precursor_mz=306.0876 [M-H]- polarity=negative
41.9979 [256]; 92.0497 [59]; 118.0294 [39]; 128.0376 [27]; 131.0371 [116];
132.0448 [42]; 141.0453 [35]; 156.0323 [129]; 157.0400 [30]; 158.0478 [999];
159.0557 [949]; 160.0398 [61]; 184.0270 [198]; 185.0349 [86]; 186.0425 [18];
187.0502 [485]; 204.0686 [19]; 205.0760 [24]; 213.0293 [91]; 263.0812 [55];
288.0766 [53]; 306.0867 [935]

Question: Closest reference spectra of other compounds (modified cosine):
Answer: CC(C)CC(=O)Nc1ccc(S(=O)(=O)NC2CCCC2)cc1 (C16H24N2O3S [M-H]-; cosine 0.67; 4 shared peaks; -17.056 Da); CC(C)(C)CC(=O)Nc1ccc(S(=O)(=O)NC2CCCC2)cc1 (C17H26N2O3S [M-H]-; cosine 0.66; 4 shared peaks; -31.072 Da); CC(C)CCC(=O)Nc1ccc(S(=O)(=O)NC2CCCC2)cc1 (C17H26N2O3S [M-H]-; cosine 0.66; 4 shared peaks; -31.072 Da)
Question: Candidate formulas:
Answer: C12H22ClN3S2 (+1.7 ppm), C9H14F5N3O3 (-2.1 ppm), C17H13N3O3 (-2.7 ppm), C7H14ClF4N7 (+4.4 ppm); 22 CHNOPSFCl formulas within 5 ppm
Question: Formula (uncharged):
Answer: C17H13N3O3
Question: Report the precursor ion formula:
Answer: C17H12N3O3-
Question: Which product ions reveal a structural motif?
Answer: 41.9979 = cyanate
Question: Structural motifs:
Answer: amide, benzene ring, pyridine
Question: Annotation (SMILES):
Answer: Nc1nc2cc3c(cc2cc1C(=O)Nc1ccccc1)OCO3
Question: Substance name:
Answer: 6-amino-N-phenyl[1,3]dioxolo[4,5-g]quinoline-7-carboxamide
Question: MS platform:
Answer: Orbitrap ID-X, MSn scans merged into one pseudo-MS2
Question: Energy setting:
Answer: merged NCE 20/30/40/60
